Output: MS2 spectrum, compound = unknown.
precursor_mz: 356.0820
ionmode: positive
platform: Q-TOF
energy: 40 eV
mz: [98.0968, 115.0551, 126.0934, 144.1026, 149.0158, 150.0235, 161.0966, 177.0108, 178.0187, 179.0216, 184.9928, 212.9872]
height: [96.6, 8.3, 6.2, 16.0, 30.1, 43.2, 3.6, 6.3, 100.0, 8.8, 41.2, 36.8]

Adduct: [M+H]+
What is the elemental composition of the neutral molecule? C17H19Cl2NO3
Compound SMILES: C1(C(=O)N2CCCC(C)(C(=O)O)C2)CC1c1cc(Cl)cc(Cl)c1
